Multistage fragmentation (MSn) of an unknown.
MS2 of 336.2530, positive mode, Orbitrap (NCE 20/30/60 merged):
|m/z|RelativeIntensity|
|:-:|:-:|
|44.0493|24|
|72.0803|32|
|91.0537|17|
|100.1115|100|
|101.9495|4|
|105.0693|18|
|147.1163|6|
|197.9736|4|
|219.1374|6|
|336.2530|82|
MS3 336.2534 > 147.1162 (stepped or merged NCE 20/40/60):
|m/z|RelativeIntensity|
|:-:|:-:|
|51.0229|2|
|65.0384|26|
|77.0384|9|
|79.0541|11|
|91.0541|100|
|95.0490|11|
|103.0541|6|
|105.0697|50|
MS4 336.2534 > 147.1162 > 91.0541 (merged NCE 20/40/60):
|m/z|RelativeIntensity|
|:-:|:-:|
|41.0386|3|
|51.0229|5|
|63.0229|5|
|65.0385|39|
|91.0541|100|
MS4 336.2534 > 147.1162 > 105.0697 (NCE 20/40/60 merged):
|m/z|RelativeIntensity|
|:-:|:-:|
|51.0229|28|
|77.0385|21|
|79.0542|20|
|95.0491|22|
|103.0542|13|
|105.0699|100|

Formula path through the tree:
C20H34NO3+ -(C9H19NO3)-> C11H15+ -(C4H8)-> C7H7+
C20H34NO3+ -(C9H19NO3)-> C11H15+ -(C3H6)-> C8H9+
1. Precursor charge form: [M+H]+
2. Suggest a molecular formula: C20H33NO3
3. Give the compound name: Oxeladin
4. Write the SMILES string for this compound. CCN(CC)CCOCCOC(=O)C(CC)(CC)c1ccccc1
